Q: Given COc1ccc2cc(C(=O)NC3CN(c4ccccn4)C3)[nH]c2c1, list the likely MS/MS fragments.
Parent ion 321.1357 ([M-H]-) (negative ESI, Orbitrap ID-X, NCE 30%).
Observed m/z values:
41.998, 33 / 93.045, 52 / 131.037, 10 / 174.043, 58 / 189.066, 100 / 199.050, 7 / 200.058, 23 / 212.058, 18 / 215.082, 9 / 227.082, 55 / 306.112, 34 / 321.135, 8
